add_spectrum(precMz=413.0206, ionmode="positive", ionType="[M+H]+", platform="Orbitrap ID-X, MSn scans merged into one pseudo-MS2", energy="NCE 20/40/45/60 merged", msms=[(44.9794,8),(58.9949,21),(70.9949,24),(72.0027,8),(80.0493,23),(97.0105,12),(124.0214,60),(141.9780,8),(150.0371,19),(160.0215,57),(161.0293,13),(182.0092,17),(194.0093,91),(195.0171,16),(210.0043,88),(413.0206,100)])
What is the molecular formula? C17H17ClN2O2S3. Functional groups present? sulfonamide, benzene ring, thiophene, thiazole, aryl chloride. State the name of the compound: N-[2-(4-chlorophenyl)ethyl]-2-methyl-5-(4-methyl-1,3-thiazol-2-yl)thiophene-3-sulfonamide. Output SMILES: Cc1csc(-c2cc(S(=O)(=O)NCCc3ccc(Cl)cc3)c(C)s2)n1.
